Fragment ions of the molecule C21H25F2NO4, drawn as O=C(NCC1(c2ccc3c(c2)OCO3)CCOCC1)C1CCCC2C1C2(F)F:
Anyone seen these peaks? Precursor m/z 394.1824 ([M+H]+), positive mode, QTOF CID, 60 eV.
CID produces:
strong (>30%): 91.0548 [C7H7+] 109.0453 [C7H6F+] 111.0611 115.0549 117.0705 128.0624 [C10H8+] 135.0446 [C8H7O2+] 143.0859 [C11H11+]
medium (5-30%): 77.0395 95.0294 [C6H4F+] 127.0547 [C10H7+] 131.0674 [C7H9F2+] 143.0503 145.0653 [C10H9O+] 171.0816 173.0605
Ion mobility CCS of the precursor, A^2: 187.5
